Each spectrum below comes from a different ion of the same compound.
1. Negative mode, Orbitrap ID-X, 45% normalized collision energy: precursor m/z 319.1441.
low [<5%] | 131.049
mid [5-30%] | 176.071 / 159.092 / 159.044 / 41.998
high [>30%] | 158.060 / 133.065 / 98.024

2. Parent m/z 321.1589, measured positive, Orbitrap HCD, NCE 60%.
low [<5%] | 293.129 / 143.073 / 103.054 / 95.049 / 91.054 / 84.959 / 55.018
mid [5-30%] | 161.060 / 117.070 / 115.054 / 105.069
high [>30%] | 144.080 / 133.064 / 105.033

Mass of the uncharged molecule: 320.1514 from 319.1441 as [M-H]-; 320.1516 from 321.1589 as [M+H]+.
{"formula": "C20H20N2O2", "fragments": "from the [M+H]+ precursor, 161.060 C10H9O2+; 144.080 C10H10N+; 133.064 C9H9O+; 115.054 C9H7+; 105.033 C7H5O+", "smiles": "O=C(CCC(=O)c1ccccc1)NCCc1c[nH]c2ccccc12"}
